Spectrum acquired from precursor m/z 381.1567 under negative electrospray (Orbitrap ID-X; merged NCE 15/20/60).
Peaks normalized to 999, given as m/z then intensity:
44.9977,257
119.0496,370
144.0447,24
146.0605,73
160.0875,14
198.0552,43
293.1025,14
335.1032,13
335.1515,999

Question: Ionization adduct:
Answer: [M+HCOO]-
Question: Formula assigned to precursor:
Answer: C20H21N4O4-
Question: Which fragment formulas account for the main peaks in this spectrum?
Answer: 335.1515 C19H19N4O2-; 146.0605 C9H8NO-; 119.0496 C8H7O-
Question: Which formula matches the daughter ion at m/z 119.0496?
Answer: C8H7O-
Question: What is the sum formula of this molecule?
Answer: C19H20N4O2
Question: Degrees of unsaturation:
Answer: 12
Question: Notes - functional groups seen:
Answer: amide; phenol; benzene ring; pyridine; pyrazole
Question: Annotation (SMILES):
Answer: CC(C)n1ncc2cc(C(=O)N3CCc4ccc(O)cc4C3)cnc21
